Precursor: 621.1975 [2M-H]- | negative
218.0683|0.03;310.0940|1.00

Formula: C15H13N5O3
Precursor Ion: C30H25N10O6-
Rdbe: 12
Class: Organoheterocyclic compounds > Azoles
Groups: phenol; benzene ring; imidazole; pyrimidine
Name: 8-(3-hydroxyphenyl)-1,7-dimethyl-1H,2H,3H,4H,8H-imidazo[1,2-g]purine-2,4-dione
Smiles: Cc1cn2c3c(=O)[nH]c(=O)n(C)c3nc2n1-c1cccc(O)c1
Instrument: Bruker timsTOF Pro 2
Collision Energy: 40 eV
Ccs: 236.8
